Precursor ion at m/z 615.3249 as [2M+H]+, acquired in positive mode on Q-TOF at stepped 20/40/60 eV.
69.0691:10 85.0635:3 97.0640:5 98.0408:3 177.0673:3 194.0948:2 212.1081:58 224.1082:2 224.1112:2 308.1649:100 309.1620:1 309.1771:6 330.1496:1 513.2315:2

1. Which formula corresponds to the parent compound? C17H22FNO3
2. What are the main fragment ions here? 212.1081 C11H15FNO2+, 97.0640 C6H9O+, 85.0635 C5H9O+, 69.0691 C5H9+
3. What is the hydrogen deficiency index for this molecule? 7
4. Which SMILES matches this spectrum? O=C(Nc1cc(F)ccc1OCC1CCCO1)C1CCCC1
